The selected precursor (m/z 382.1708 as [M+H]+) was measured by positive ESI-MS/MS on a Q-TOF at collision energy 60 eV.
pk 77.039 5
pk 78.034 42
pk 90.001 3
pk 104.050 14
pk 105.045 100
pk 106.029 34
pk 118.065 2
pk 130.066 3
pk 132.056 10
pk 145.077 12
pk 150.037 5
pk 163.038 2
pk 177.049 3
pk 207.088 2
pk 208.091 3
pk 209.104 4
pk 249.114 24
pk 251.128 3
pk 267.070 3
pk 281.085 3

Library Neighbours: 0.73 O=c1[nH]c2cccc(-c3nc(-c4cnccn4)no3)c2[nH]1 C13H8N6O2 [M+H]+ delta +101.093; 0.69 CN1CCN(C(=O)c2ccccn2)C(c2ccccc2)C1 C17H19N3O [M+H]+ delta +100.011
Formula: C20H23N5OS
Fragments: 251.128 C15H15N4+, 249.114 C15H13N4+, 78.034 C5H4N+, 77.039 C6H5+
Groups: amide, thioether, benzene ring, pyridine
Smiles: Cc1ccc(-n2c(SCC(=O)NC(C)C)nnc2-c2cccnc2)c(C)c1
Name: 2-{[4-(2,4-dimethylphenyl)-5-(pyridin-3-yl)-4H-1,2,4-triazol-3-yl]sulfanyl}-N-(propan-2-yl)acetamide
